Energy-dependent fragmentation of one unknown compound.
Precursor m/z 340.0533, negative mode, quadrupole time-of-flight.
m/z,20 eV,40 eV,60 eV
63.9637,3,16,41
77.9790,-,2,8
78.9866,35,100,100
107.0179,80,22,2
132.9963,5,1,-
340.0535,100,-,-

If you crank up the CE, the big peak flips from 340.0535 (C14H15ClN3O3S-) to 78.9866 (CH3O2S-).
adduct: [M-H]-
fragments: 107.0179 C3H7O2S-, 78.9866 CH3O2S-, 63.9637 O2S-
formula: C14H16ClN3O3S
smiles: CCS(=O)(=O)CC(=O)Nc1cc(C)nn1-c1cccc(Cl)c1
name: N-[1-(3-chlorophenyl)-3-methyl-1H-pyrazol-5-yl]-2-(ethanesulfonyl)acetamide
